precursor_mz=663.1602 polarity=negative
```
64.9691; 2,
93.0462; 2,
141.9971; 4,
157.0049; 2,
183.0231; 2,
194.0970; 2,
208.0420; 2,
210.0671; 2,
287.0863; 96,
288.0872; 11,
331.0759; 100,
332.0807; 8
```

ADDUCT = [2M-H]-
FORMULA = C16H16N2O4S
FRAGMENTS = 331.0759 C16H15N2O4S-; 141.9971 C5H4NO2S-
SMILES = O=C(O)c1ccc(S(=O)(=O)NCC2CC2c2ccccc2)cn1
INSTRUMENT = Bruker timsTOF Pro 2
COLLISION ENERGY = 20/40/60 eV combined
CCS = 240.2
